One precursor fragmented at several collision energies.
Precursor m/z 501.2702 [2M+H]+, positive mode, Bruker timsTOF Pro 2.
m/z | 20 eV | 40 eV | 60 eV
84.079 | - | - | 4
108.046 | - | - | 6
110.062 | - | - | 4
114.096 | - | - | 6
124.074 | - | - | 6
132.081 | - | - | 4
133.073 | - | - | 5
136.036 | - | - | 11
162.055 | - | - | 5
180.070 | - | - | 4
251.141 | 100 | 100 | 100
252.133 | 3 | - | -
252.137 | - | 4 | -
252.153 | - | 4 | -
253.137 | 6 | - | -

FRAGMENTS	251.141 C13H19N2O3+
FORMULA	C13H18N2O3
SMILES	Cn1ccc(C(=O)N2CCOC(C)(C)C2)cc1=O
